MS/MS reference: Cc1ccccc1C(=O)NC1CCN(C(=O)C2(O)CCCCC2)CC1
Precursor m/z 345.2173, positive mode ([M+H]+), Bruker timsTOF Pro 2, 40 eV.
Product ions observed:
peakList = {
    119.0494: 100,
    81.0696: 25,
    91.0544: 20,
    109.0649: 16,
    99.0807: 9,
    219.1493: 7,
    84.0805: 5
}
